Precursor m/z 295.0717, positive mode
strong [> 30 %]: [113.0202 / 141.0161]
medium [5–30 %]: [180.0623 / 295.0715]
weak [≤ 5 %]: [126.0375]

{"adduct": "[M+H]+", "formula": "C14H12F2N2OS", "groups": "amide, benzene ring, thiazole, aryl fluoride", "smiles": "Cc1csc(N(C(=O)c2cc(F)ccc2F)C2CC2)n1", "instrument": "Bruker timsTOF Pro 2", "collision_energy": "20/40/60 eV combined", "ccs": "159.4"}
